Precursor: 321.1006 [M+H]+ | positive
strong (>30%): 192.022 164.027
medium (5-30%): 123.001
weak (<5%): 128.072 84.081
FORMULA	C16H17ClN2O3
FRAGMENTS	192.022 C10H7ClNO+; 164.027 C9H7ClN+
GROUPS	carboxylic acid; amide; benzene ring; indole; piperidine; aryl chloride
SMILES	Cn1c(C(=O)N2CCCC(C(=O)O)C2)c(Cl)c2ccccc21
INSTRUMENT	Bruker timsTOF Pro 2
COLLISION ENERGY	40 eV
CCS	168.1
